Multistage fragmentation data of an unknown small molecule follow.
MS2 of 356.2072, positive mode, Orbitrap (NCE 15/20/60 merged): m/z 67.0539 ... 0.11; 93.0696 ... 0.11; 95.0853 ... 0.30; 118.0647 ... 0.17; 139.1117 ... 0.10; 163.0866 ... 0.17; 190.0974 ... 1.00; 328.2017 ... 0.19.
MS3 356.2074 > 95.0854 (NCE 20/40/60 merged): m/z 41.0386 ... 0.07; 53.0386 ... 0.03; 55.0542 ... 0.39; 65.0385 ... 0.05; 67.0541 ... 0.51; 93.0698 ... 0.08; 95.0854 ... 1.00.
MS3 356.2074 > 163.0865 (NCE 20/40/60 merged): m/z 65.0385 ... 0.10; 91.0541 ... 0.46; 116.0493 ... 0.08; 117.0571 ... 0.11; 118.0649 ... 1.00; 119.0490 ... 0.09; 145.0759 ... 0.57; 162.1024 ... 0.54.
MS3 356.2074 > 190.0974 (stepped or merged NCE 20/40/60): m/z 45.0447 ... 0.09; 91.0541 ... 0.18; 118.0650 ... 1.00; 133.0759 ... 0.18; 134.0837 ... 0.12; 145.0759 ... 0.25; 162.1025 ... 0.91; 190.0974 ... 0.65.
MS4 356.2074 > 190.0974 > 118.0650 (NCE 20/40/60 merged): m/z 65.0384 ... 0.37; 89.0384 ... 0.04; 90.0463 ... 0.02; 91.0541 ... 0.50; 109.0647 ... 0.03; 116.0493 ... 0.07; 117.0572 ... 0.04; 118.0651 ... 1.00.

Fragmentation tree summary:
C19H26N5O2+ -(C12H15N5O2)-> C7H11+
{"adduct": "[M+H]+", "formula": "C19H25N5O2", "smiles": "Cc1ccc(-c2nnn(CC(=O)NC3CCCC34CCOCC4)n2)cc1"}
